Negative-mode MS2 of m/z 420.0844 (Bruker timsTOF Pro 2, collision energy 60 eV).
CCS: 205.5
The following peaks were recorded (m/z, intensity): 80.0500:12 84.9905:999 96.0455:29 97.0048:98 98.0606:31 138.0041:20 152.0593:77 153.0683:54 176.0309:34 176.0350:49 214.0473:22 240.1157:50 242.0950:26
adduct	[M-H]-
precursor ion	C16H17F3N3O5S-
formula	C16H18F3N3O5S
smiles	O=C(NCC1CS(=O)(=O)C1)NC1CCN(c2cccc(OC(F)(F)F)c2)C1=O
